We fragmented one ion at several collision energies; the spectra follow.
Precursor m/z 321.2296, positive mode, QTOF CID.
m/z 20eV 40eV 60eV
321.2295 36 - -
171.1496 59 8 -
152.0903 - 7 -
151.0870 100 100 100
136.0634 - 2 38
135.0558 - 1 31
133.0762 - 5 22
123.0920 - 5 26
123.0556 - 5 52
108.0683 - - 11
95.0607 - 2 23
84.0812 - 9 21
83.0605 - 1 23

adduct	[M+H]+
fragments	171.1496 C9H19N2O+; 151.0870 C8H11N2O+; 136.0634 C7H8N2O+; 135.0558 C7H7N2O+; 133.0762 C8H9N2+; 123.0920 C7H11N2+; 123.0556 C6H7N2O+; 108.0683 C6H8N2+
formula	C17H28N4O2
smiles	Cc1n[nH]c(C(C)C)c1C(=O)N1CCC(N2CCOCC2)C1C
